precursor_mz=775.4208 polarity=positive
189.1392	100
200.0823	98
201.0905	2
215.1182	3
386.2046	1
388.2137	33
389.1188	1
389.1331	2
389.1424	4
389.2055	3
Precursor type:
[2M+H]+
Deduce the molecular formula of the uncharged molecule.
C23H25N5O
Molecular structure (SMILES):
Cc1c(NC(=O)N2CCCN3c4ccccc4CC3C2)cnn1-c1ccccc1
Which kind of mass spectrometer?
Bruker timsTOF Pro 2
Energy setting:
40 eV
CCS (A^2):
276.2
